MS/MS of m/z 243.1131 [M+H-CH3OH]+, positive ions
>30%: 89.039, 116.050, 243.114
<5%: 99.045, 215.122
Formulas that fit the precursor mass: C15H18N2O3 (+1.1 ppm), C12H22ClF3O (+3.3 ppm), C14H23ClO3 (-5.6 ppm), C8H15FN8O2 (+6.7 ppm), C13H17F3N2O (+10.0 ppm); 19 CHNOPSFCl formulas within 10 ppm
Determine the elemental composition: C15H18N2O3
Rings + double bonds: 8
Q: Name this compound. 1-[(4-cyanophenyl)methyl]-2-(methoxymethyl)pyrrolidine-2-carboxylic acid
Structure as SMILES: COCC1(C(=O)O)CCCN1Cc1ccc(C#N)cc1
Which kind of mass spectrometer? Bruker timsTOF Pro 2
CE: 20/40/60 eV combined
CCS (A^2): 157.9
